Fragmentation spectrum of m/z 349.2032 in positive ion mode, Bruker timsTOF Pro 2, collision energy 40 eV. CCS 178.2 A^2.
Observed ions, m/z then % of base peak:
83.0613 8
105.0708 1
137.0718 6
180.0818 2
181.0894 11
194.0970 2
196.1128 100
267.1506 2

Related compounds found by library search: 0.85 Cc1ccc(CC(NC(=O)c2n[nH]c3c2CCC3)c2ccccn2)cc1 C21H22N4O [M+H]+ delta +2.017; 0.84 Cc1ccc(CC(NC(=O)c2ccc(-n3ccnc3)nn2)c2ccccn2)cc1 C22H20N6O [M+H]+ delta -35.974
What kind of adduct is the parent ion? [M+H]+
What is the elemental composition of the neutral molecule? C21H24N4O
Major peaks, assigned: 196.1128 C14H14N+, 181.0894 C13H11N+, 83.0613 C4H7N2+
Canonical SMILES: Cc1ccc(CC(NC(=O)CCn2cc(C)cn2)c2ccccn2)cc1
